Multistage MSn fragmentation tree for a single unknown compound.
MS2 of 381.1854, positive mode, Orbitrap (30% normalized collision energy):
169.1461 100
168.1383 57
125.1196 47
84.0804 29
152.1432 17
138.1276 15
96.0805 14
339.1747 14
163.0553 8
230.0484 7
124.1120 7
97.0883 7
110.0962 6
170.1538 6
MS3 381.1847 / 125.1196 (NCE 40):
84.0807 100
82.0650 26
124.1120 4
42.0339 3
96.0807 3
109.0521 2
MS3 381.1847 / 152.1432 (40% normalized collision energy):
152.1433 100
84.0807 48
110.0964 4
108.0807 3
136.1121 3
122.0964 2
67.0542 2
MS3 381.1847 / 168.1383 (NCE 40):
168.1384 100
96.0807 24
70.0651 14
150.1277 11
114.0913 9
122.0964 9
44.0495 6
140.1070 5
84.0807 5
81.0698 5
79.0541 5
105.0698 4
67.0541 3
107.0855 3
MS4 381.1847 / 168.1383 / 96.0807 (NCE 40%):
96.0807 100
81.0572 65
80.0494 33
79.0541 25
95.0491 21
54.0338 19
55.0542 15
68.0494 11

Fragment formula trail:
C19H29N2O4S+, minus C11H14NO4S gives C8H15N+
C19H29N2O4S+, minus C9H11NO4S gives C10H18N+
C19H29N2O4S+, minus C9H11NO3S gives C10H18NO+, minus C4H8O gives C6H10N+
Question: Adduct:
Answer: [M+H]+
Question: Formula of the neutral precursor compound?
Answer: C19H28N2O4S
Question: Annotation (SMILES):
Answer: CC(=O)Nc1cc(S(=O)(=O)N2CCCC(CC3CCOC3)C2)ccc1C
